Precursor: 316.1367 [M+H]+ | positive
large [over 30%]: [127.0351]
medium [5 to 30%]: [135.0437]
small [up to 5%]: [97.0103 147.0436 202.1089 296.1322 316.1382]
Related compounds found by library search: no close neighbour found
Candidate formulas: C9H23FN5O2PS (0.0 ppm), C16H15F2N5 (-0.4 ppm), C13H24F3NS2 (-2.5 ppm), C15H19F2NO4 (+3.8 ppm), C12H24Cl2FN3O (+4.4 ppm); 19 CHNOPSFCl formulas within 5 ppm
Q: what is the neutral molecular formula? C16H15F2N5
Calculated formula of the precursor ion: C16H16F2N5+
Annotate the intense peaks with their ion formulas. 202.1089 C10H12N5+; 127.0351 C7H5F2+
What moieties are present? benzene ring; pyrazole; pyrimidine; aryl fluoride
Structural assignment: Cc1cc(C)n(-c2ccnc(NCc3ccc(F)cc3F)n2)n1
Instrument: Orbitrap ID-X
CE: NCE 45
